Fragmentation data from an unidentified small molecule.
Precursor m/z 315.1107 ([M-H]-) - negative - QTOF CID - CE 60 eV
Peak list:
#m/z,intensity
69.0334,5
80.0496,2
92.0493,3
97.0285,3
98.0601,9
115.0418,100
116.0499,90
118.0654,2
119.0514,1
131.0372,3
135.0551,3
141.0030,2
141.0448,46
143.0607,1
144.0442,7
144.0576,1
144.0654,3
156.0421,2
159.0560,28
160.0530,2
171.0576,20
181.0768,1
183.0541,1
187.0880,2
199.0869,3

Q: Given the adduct [M-H]-, what is the neutral mass? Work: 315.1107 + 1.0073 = 316.1180 Da.
Only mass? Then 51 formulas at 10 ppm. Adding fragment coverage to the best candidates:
C15H16N4O4 +2.6 ppm, 99%
C13H18F2N4OS +3.3 ppm, 100%
C13H13FN8O -5.2 ppm, 99%
C9H17N8O3P +5.9 ppm, 99%
Candidates C15H16N4O4 and C13H18F2N4OS explain the spectrum equally; C15H16N4O4 is correct (+2.6 ppm, RDBE 10).
Explaining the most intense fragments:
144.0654 C6H10NO3-, loss of C9H5N3O
144.0442 C9H6NO-, loss of C6H9N3O3
116.0499 C8H6N-, loss of C7H9N3O4
115.0418 C5H7O3-, loss of C10H8N4O
98.0601 C5H8NO-, loss of C10H7N3O3
92.0493 C6H6N-, loss of C9H9N3O4
69.0334 C4H5O-, loss of C11H10N4O3
Fragment-to-structure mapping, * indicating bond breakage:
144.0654 *N1CCC(O)(C(=O)O)CC1
98.0601 *N1CCC(*)(O)CC1
Final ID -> O=C(c1ccc(-n2ccnn2)cc1)N1CCC(O)(C(=O)O)CC1 | C15H16N4O4
